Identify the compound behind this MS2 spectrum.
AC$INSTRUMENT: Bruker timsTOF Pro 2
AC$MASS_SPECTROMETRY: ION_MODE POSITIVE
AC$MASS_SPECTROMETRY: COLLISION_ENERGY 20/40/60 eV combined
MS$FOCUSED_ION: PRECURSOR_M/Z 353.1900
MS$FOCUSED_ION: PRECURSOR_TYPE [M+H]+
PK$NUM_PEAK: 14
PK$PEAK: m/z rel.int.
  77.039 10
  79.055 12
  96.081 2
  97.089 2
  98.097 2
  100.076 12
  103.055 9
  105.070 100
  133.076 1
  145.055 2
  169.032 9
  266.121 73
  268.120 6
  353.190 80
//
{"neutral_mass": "352.1821", "precursor_ion": "C18H29N2O3S+", "fragments": "266.121 C14H20NO2S+, 169.032 C8H9O2S+, 105.070 C8H9+, 103.055 C8H7+, 100.076 C5H10NO+, 79.055 C6H7+, 77.039 C6H5+", "neutral_losses": "C4H9NO (morpholine) to 266.121", "diagnostic_ions": "100.076 = methylene-morpholinium, 77.039 = phenyl", "formula": "C18H28N2O3S", "rdbe": "6", "groups": "tertiary amine; sulfonamide; benzene ring; piperidine; morpholine", "smiles": "Cc1ccc(C)c(S(=O)(=O)N2CCC(CN3CCOCC3)CC2)c1"}
